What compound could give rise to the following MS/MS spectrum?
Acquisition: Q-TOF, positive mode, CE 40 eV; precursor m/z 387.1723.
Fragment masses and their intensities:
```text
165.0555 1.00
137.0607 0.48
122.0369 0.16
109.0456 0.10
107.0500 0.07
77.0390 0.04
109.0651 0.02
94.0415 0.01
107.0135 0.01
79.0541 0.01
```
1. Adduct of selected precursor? [M+H]+
2. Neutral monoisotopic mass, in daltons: 386.1642
3. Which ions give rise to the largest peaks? 109.0456 C7H6F+, 77.0390 C6H5+
4. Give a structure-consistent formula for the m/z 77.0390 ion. C6H5+
5. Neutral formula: C21H23FN2O4
6. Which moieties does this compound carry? amide; methoxy; benzene ring; piperazine; aryl fluoride
7. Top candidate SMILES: COc1cc(OC)cc(C(=O)N2CCN(C(=O)Cc3cccc(F)c3)CC2)c1
8. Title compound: 1-[4-(3,5-dimethoxybenzoyl)piperazin-1-yl]-2-(3-fluorophenyl)ethan-1-one
